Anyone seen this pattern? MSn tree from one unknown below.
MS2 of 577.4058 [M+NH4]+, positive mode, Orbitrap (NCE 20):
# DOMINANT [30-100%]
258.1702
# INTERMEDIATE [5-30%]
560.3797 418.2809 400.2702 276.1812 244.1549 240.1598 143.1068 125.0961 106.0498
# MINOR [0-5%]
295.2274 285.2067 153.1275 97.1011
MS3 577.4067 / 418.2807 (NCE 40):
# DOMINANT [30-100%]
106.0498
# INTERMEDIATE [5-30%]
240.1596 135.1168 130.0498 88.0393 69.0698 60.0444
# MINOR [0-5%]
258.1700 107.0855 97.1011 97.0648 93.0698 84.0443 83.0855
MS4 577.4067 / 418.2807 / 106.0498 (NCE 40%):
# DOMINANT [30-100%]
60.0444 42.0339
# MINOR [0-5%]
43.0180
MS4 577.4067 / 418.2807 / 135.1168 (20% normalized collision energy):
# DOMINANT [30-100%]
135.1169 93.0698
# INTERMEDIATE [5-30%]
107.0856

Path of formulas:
C29H57N2O9+, minus C8H17NO2 gives C21H40NO7+, minus C18H32O4 gives C3H8NO3+
C29H57N2O9+, minus C8H17NO2 gives C21H40NO7+, minus C11H25NO7 gives C10H15+
Formula	C29H53NO9
Smiles	CC(C)CCCCC(CC(=O)NC(CO)C(=O)O)OC(=O)CC(CCC(C)C)OC(=O)CC(O)CCC(C)C
